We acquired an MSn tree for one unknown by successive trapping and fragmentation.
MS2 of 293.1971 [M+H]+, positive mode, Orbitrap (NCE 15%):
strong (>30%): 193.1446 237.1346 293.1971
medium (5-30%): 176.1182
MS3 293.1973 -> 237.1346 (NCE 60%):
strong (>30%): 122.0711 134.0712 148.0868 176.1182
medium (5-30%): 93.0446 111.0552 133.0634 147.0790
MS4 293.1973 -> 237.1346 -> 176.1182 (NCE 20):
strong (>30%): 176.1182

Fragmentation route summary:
C15H25N4O2+ -(C4H8)-> C11H17N4O2+ -(CH3NO2)-> C10H14N3+
Question: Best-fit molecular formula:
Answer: C15H24N4O2
Question: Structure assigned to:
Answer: tert-butyl (1-(3-aminopyridin-2-yl)piperidin-3-yl)carbamate
Question: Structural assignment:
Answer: CC(C)(C)OC(=O)NC1CCCN(c2ncccc2N)C1
